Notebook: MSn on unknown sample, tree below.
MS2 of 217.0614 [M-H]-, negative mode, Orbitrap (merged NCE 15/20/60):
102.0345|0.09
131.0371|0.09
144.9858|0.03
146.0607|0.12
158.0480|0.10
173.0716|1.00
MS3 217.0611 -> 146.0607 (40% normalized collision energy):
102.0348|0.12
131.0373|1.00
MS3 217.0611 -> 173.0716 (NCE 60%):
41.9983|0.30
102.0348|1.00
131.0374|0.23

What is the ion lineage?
C11H9N2O3- -(CO2)-> C10H9N2O-
{"formula": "C11H10N2O3", "smiles": "Cn1nc(CC(=O)O)c2ccccc2c1=O"}
